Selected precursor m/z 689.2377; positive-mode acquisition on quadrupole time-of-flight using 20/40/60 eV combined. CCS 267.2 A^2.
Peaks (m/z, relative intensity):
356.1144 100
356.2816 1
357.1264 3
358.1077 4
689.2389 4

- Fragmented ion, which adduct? [2M+Na]+
- neutral_monoisotopic_mass: 333.1244
- Formula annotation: C17H20ClN3O2
- How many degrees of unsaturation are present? 9
